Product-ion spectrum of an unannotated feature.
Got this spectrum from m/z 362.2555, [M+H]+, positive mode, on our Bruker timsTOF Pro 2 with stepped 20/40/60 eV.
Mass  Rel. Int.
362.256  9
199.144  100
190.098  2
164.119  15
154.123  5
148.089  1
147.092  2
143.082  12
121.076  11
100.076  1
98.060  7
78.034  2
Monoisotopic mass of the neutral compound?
361.2478
Deduce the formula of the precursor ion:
C19H32N5O2+
Exercise: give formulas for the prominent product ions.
199.144 C10H19N2O2+, 164.119 C9H14N3+, 143.082 C6H11N2O2+, 121.076 C7H9N2+, 98.060 C5H8NO+
Molecular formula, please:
C19H31N5O2
Which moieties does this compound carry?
tertiary amine; aniline nitrogen; urea; pyridine; piperazine; morpholine
Give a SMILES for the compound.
CC(C)CN1CCOC(CNC(=O)N2CCN(c3ccccn3)CC2)C1
